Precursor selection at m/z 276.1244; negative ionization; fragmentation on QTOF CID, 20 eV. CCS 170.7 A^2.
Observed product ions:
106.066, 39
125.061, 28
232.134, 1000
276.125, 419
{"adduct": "[M-H]-", "formula": "C15H19NO4", "fragments": "232.134 C14H18NO2-; 106.066 C7H8N-", "groups": "carboxylic acid, amide, benzene ring", "smiles": "C1(CC(=O)Nc2cc(C(=O)O)ccc2C)CCOCC1"}
